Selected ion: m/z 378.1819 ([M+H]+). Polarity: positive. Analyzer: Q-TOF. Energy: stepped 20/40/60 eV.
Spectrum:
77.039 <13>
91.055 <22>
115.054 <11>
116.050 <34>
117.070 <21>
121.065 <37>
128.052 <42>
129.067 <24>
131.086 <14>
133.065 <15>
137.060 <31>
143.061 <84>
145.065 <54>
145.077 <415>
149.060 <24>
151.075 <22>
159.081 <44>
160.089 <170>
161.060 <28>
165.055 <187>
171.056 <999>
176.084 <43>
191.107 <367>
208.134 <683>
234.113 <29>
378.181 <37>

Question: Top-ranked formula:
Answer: C22H23N3O3
Question: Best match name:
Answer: 2-(3,4-dimethoxyphenyl)-N-(quinolin-8-yl)pyrrolidine-1-carboxamide
Question: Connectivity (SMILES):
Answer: C1(c2ccc(OC)c(OC)c2)CCCN1C(=O)Nc1cccc2cccnc12
